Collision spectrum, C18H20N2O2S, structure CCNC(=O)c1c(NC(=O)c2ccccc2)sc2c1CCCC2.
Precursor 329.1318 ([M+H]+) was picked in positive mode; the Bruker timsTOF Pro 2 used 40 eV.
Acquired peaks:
77.038 : 26; 105.035 : 100; 139.028 : 2; 155.166 : 2
190.080 : 5; 285.081 : 14
